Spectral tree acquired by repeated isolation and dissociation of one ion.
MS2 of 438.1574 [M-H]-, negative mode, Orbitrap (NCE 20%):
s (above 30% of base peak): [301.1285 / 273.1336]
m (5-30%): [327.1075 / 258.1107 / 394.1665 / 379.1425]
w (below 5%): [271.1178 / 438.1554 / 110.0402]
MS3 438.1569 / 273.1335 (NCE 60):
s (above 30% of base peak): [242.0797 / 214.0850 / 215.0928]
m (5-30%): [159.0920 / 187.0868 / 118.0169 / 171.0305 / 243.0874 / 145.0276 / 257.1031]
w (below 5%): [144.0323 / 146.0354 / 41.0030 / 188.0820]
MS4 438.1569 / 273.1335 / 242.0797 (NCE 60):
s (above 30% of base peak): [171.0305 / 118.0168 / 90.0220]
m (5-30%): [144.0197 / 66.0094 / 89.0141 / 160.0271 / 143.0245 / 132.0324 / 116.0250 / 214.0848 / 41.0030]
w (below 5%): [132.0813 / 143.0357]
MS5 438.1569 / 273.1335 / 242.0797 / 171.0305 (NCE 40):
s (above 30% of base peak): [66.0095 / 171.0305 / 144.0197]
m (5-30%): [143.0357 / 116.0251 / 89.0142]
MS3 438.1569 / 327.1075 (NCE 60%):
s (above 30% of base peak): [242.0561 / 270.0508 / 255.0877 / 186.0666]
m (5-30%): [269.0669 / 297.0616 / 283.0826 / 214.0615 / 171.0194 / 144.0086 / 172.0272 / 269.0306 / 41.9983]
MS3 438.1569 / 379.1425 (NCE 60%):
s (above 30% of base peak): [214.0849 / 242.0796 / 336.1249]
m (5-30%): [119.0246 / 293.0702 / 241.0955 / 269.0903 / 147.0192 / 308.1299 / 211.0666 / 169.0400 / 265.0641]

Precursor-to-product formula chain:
C22H21FN5O4-, minus C8H4FNO2 gives C14H17N4O2-, minus C2H7 gives C12H10N4O2-
FORMULA	C22H22FN5O4
SMILES	c1cc(F)ccc1NC(=O)Cn1c(=O)n2nc(CCC)nc2c2cc(OC)c(OC)cc21
